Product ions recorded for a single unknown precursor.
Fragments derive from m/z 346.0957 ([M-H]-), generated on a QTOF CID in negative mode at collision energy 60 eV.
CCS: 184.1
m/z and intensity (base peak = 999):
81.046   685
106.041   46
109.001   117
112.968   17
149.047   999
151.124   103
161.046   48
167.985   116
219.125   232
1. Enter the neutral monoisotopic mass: 347.1028
2. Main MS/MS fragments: 167.985 C3HF3N3S-; 151.124 C9H15N2-; 106.041 C5H4N3-; 81.046 C4H5N2-
3. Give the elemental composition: C13H16F3N5OS
4. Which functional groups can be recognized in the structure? amide; pyrazole; trifluoromethyl
5. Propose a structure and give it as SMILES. C(C)C(CC)n1nc(C(=O)Nc2nnc(C(F)(F)F)s2)cc1C
6. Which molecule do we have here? 5-methyl-1-(pentan-3-yl)-N-[5-(trifluoromethyl)-1,3,4-thiadiazol-2-yl]-1H-pyrazole-3-carboxamide
